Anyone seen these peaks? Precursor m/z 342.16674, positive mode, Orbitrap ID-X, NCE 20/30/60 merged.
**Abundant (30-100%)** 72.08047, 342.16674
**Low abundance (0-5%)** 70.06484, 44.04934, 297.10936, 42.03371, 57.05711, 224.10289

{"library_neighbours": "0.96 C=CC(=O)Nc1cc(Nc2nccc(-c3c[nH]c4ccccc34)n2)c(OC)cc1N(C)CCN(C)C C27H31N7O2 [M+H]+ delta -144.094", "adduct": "[M+H]+", "candidate_formulas": "C16H27N3OS2 (-0.3 ppm), C24H20FN (+4.4 ppm), C17H28NO2PS (+4.8 ppm); 24 CHNOPSFCl formulas within 5 ppm", "formula": "C16H27N3OS2", "groups": "amide, tertiary amine, thioether, piperidine, thiazole", "smiles": "CC1CCCN(C(=O)Cc2csc(SCCN(C)C)n2)C1C"}
